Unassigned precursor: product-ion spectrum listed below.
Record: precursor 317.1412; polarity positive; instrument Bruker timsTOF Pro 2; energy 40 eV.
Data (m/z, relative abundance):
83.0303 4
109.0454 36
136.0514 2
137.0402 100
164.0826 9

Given [M+H]+, one obtains M = 317.1412 - 1.0073 = 316.1339 Da.
Candidates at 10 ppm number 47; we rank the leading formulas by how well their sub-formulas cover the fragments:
C9H17FN10S -1.0 ppm, 100%
C16H17FN4O2 +1.2 ppm, 100%
C13H18F2N4O3 -2.4 ppm, 100%
C15H21FO6 +5.4 ppm, 100%
Coverage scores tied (C16H17FN4O2, C15H21FO6); formula set to C16H17FN4O2 (+1.2 ppm, RDBE 10).
Explained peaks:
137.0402 C8H6FO+, loss of C8H12N4O
109.0454 C7H6F+, loss of C9H12N4O2; fluorobenzyl
Substructure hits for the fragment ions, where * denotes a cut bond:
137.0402 *C(=O)c1ccc(F)c(C)c1
109.0454 *c1ccc(F)c(C)c1
These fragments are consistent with 4-fluoro-3-methyl-N-[1-(1-methyl-1H-pyrazol-4-yl)-2-oxopyrrolidin-3-yl]benzamide, C16H17FN4O2 (Cc1cc(C(=O)NC2CCN(c3cnn(C)c3)C2=O)ccc1F).
